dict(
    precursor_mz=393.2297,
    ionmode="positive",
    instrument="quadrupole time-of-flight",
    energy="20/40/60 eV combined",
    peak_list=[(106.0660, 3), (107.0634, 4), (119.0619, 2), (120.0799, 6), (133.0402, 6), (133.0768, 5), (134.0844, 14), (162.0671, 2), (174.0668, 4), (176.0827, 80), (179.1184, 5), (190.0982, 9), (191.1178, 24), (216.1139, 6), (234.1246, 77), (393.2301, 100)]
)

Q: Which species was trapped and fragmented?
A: [M+H]+
Q: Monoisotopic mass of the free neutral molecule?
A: 392.2212
Q: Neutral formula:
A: C23H28N4O2
Q: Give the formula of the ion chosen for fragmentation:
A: C23H29N4O2+
Q: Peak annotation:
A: 234.1246 C12H16N3O2+; 216.1139 C12H14N3O+; 191.1178 C11H15N2O+; 190.0982 C10H12N3O+; 176.0827 C9H10N3O+; 134.0844 C8H10N2+; 133.0768 C8H9N2+; 133.0402 C7H5N2O+
Q: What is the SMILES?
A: CC1CN(c2ccc(CNC(=O)N3CC=C(c4ccccc4)CC3)cn2)CCO1
